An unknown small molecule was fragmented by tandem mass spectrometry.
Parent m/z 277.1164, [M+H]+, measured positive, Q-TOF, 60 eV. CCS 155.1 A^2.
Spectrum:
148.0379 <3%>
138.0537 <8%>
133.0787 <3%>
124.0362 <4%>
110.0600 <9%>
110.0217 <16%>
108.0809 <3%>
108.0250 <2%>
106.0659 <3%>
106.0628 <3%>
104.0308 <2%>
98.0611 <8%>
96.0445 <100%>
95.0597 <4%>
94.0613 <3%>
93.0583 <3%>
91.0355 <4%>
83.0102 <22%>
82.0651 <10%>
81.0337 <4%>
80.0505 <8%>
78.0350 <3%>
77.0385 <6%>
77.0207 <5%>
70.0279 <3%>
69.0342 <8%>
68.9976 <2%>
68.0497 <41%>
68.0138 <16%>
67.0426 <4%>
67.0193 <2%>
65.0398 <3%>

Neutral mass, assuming [M+H]+: 277.1164 - 1.0073 = 276.1091 Da.
Accurate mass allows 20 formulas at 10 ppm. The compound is C12H15F3N2O2 (+2.0 ppm, 5 rings plus double bonds).
Observed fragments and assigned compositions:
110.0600 C6H8NO+, loss of C6H8F3NO
110.0217 C3H3F3N+, loss of C9H13NO2
96.0445 C5H6NO+, loss of C7H10F3NO
83.0102 C2H2F3+, loss of C10H14N2O2
82.0651 C5H8N+, loss of C7H8F3NO2
69.0342 C4H5O+, loss of C8H11F3N2O
68.0497 C4H6N+, loss of C8H10F3NO2
Observed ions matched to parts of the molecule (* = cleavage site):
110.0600 *c1c(CC)noc1C
83.0102 *CC(F)(F)F
68.0497 *CN(*)C1CC1
Candidate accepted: CCc1noc(C)c1C(=O)N(CC(F)(F)F)C1CC1, C12H15F3N2O2.
